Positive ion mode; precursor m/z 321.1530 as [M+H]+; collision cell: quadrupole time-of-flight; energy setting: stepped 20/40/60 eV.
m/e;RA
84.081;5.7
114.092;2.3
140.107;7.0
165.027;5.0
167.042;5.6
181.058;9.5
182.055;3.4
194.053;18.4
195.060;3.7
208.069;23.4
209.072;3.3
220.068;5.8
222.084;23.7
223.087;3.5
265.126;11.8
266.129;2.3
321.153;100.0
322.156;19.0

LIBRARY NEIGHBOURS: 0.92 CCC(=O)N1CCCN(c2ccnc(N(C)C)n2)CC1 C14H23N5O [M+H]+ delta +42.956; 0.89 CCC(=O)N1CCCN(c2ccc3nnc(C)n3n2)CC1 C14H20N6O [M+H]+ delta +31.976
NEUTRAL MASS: 320.1449
FORMULA: C16H18F2N4O
RDBE: 9
SMILES: CCC(=O)N1CCCN(c2ncnc3cc(F)c(F)cc23)CC1
